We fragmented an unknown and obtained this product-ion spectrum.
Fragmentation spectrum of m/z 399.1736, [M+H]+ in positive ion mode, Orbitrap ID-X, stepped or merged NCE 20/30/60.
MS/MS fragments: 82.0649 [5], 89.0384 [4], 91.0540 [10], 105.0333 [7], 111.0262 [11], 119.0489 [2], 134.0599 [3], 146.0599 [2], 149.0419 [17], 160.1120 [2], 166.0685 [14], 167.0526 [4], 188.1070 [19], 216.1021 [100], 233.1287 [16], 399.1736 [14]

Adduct [M+H]+ -> M = 399.1736 - 1.0073 = 398.1663 Da
Accurate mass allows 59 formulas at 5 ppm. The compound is C22H26N2O3S (-0.2 ppm, 11 rings plus double bonds).
Given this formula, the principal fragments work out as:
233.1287 C13H17N2O2+, loss of C9H10OS
216.1021 C13H14NO2+, loss of C9H13NOS
188.1070 C12H14NO+, loss of C10H13NO2S
166.0685 C9H12NS+, loss of C13H15NO3
149.0419 C9H9S+, loss of C13H18N2O3
111.0262 C6H7S+, loss of C16H20N2O3
91.0540 C7H7+, loss of C15H20N2O3S; benzyl/tropylium
Substructure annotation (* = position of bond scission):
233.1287 *NC(=O)c1ccc(CN2CCCCC2=O)cc1
216.1021 *C(=O)c1ccc(CN2CCCCC2=O)cc1
188.1070 *c1ccc(CN2CCCCC2=O)cc1
111.0262 *CCc1sccc1*
All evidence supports C22H26N2O3S with the connectivity CC1(CNC(=O)c2ccc(CN3CCCCC3=O)cc2)OCCc2sccc21.
No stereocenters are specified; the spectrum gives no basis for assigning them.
